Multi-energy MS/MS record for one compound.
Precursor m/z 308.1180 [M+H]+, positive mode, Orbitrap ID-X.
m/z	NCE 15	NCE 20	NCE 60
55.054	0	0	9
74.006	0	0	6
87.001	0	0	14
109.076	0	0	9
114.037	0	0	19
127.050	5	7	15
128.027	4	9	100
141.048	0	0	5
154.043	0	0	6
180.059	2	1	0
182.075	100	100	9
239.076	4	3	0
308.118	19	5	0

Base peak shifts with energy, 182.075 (C8H12N3S+) first, then 128.027 (C4H6N3S+) at the top of the ramp.
1. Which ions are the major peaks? 182.075 C8H12N3S+; 128.027 C4H6N3S+; 127.050 C5H7N2O2+; 87.001 C2H3N2S+
2. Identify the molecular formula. C13H17N5O2S
3. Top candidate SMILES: COc1cnc(OC2CCN(c3nc(C)ns3)CC2)nc1
